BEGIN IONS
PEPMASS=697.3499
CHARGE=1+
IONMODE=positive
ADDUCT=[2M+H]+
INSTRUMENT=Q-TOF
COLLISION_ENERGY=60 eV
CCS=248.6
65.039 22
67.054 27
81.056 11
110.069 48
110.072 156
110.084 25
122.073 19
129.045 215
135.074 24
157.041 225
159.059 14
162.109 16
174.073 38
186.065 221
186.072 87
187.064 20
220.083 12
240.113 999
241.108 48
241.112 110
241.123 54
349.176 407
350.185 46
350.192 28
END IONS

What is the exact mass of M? 348.1699
Proposed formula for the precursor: C38H41N12O2+
What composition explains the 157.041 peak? C9H5N2O+
Give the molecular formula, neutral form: C19H20N6O
Equivalents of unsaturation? 13
Structural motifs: amide; benzene ring; piperidine
Structure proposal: CN(c1cccnn1)C1CCN(C(=O)c2cnc3ccccc3n2)CC1
